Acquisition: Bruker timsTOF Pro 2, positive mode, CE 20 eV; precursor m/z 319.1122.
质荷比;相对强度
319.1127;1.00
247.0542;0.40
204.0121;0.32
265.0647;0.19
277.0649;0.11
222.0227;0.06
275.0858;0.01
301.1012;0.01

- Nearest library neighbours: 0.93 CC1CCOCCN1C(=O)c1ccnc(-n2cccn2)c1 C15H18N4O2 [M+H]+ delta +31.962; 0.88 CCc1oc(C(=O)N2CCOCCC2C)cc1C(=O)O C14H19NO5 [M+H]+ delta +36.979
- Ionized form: [M+H]+
- Neutral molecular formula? C16H18N2O3S
- Anyone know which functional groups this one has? amide, phenol, benzene ring, thiazole
- Give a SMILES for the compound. CC1CCOCCN1C(=O)c1csc(-c2ccc(O)cc2)n1
